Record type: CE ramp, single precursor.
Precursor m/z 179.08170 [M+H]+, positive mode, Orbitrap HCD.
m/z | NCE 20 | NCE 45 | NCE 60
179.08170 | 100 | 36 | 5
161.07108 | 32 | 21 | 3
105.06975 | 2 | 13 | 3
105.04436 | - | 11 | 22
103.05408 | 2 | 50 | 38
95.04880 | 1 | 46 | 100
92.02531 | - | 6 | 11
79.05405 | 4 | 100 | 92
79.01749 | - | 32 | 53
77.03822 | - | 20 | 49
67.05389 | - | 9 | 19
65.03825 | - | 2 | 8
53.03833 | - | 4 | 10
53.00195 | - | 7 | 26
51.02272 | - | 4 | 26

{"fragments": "161.07108 C9H9N2O+, 105.04436 C6H5N2+, 67.05389 C5H7+, 53.03833 C4H5+, 51.02272 C4H3+", "formula": "C9H10N2O2", "smiles": "C(=O)(O)c1cc2n(n1)CC1(CC1)C2"}
